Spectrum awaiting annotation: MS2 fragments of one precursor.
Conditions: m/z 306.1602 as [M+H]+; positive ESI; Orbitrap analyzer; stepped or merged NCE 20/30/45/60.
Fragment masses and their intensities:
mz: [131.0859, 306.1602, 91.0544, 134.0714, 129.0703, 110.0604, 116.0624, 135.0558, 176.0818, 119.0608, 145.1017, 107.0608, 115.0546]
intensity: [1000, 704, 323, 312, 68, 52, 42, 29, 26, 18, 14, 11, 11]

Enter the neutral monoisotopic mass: 305.1528. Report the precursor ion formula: C19H20N3O+. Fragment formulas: 134.0714 C7H8N3+; 131.0859 C10H11+; 129.0703 C10H9+; 116.0624 C9H8+; 91.0544 C7H7+. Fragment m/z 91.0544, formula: C7H7+. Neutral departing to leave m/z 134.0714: C12H12O. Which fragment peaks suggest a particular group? 91.0544 = benzyl/tropylium. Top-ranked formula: C19H19N3O. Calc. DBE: 12. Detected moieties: benzene ring; pyridine. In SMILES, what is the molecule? Cc1cccnc1-c1noc(CC2CCCc3ccccc32)n1.
